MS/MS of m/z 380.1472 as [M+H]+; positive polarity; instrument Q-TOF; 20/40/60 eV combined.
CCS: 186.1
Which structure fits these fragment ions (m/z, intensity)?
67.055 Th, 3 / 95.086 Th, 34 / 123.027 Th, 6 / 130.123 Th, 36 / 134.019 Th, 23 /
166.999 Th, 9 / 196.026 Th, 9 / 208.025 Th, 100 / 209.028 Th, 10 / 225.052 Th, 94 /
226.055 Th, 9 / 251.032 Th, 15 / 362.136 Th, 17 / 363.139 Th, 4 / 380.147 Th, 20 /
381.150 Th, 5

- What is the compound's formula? C18H25N3O2S2
- Composition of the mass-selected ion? C18H26N3O2S2+
- Annotate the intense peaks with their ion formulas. 225.052 C10H13N2S2+, 208.025 C10H10NS2+, 130.123 C7H16NO+
- Key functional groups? alcohol; urea; thiophene; thiazole
- Deduced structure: Cc1nc(-c2ccc(CCNC(=O)NC3CCCCC3CO)s2)cs1
